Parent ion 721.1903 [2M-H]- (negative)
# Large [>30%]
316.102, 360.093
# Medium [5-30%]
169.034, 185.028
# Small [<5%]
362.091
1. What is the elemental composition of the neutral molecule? C18H19NO5S
2. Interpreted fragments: 316.102 C17H18NO3S-, 185.028 C8H9O3S-, 169.034 C8H9O2S-
3. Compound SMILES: Cc1cc(S(=O)(=O)N2CC(O)Cc3ccccc32)cc(C(=O)O)c1C
4. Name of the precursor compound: 5-[(3-hydroxy-1,2,3,4-tetrahydroquinolin-1-yl)sulfonyl]-2,3-dimethylbenzoic acid
5. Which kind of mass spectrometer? Bruker timsTOF Pro 2
6. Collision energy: stepped 20/40/60 eV
7. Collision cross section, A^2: 250.7
